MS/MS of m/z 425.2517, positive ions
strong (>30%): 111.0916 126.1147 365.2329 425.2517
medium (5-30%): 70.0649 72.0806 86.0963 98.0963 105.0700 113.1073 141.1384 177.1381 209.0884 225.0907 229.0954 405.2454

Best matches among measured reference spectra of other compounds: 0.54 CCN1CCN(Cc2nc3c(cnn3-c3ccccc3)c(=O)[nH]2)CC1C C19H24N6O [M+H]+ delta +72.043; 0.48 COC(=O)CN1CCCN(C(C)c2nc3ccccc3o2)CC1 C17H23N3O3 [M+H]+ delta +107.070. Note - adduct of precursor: [M+H]+. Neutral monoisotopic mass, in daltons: 424.2450. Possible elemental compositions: C22H31F3N4O (-1.4 ppm), C21H35F3O5 (+1.8 ppm), C24H35ClF2N2 (-3.0 ppm), C19H40N2O4S2 (+3.5 ppm), C14H33ClN10O3 (+4.4 ppm); 33 CHNOPSFCl formulas within 5 ppm. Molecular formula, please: C22H31F3N4O. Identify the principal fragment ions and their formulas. 365.2329 C22H29N4O+, 126.1147 C7H14N2+, 111.0916 C6H11N2+. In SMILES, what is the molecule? CC(C)N1CCN(CC#CCOC2CCN(c3ccc(C(F)(F)F)nc3)CC2)CC1. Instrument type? Orbitrap ID-X. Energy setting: NCE 20/30/60 merged.
